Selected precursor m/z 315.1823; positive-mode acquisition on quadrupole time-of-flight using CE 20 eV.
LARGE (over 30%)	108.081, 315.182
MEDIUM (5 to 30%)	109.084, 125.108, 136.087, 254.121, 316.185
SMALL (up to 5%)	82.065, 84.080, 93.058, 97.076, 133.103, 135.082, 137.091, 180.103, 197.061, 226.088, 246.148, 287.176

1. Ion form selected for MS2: [M+H]+
2. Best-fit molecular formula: C17H22N4O2
3. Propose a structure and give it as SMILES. c1cc(CC(=O)NC2CCc3nnn(C)c3C2)ccc1OCC
